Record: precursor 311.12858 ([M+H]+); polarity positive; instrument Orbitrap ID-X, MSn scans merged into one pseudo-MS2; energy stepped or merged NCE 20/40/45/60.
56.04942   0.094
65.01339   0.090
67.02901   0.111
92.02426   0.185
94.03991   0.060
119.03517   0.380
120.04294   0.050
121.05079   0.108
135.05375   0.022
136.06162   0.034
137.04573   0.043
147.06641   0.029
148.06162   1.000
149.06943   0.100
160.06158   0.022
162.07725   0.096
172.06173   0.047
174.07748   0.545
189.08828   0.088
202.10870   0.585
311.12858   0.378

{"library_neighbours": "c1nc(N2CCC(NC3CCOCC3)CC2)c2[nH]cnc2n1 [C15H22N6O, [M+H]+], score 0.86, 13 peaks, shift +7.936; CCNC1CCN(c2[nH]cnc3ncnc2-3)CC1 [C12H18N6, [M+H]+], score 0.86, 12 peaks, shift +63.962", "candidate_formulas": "C12H18N6O2S (+0.4 ppm), C11H20ClFN4O3 (+1.6 ppm), C19H18O4 (+2.6 ppm), C17H20F2OS (+3.3 ppm), C9H16F6N4O (-4.9 ppm); 21 CHNOPSFCl formulas within 5 ppm", "formula": "C12H18N6O2S", "fragments": "202.10870 C10H12N5+; 174.07748 C8H8N5+; 162.07725 C7H8N5+; 149.06943 C6H7N5+; 148.06162 C6H6N5+; 121.05079 C5H5N4+; 119.03517 C5H3N4+; 56.04942 C3H6N+", "smiles": "n1cnc2nc[nH]c2c1N1CCC(NS(=O)(=O)CC)CC1"}
